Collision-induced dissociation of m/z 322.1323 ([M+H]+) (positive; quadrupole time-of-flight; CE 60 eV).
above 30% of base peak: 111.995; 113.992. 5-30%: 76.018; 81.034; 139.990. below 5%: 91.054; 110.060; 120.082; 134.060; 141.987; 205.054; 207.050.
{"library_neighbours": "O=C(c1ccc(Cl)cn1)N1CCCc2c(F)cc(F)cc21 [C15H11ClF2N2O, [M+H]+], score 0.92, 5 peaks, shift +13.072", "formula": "C16H20ClN3O2", "smiles": "O=C(NC1(C(=O)NCC2CC2)CCCC1)c1ccc(Cl)cn1"}
